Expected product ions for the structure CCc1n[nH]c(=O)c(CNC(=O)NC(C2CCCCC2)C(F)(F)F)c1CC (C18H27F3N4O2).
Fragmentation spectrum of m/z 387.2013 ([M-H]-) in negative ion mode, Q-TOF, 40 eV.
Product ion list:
abundant: 180.1145 [C9H14N3O-]
less abundant: 151.0886
low abundance: 164.0941 [C9H12N2O-],151.0758
Collision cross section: 186.2
